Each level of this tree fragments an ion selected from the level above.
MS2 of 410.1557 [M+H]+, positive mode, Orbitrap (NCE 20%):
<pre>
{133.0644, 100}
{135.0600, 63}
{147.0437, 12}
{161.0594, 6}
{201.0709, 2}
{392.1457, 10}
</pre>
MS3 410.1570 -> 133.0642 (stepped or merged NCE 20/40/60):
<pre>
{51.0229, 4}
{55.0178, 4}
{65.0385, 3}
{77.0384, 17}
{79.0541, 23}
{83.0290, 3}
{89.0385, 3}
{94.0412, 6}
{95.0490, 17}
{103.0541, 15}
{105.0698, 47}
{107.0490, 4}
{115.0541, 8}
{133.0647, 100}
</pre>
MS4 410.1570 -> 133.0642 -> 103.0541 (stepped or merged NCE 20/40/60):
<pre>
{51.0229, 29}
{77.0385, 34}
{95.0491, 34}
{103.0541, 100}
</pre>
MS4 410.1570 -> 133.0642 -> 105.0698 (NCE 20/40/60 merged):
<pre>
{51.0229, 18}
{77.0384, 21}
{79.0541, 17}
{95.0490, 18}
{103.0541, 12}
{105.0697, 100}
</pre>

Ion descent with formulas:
C24H22F2NO3+ -(C15H13F2NO2)-> C9H9O+ -(CH2O)-> C8H7+
C24H22F2NO3+ -(C15H13F2NO2)-> C9H9O+ -(CO)-> C8H9+
1. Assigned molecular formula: C24H21F2NO3
2. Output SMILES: c1(C(O)CCC2C(=O)N(c3ccc(F)cc3)C2c2ccc(O)cc2)ccc(F)cc1
3. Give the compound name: Ezetimibe
